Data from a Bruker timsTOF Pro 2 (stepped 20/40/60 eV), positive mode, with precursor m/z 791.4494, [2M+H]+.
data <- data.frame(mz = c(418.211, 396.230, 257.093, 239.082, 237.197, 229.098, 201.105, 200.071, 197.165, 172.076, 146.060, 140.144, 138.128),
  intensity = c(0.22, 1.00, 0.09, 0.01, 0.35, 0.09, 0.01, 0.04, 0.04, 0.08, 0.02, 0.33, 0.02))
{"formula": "C23H29N3O3", "smiles": "CC1CCN(C(=O)CNC(=O)C2c3ccccc3C(=O)N2C2CC2)CC12CCC2"}
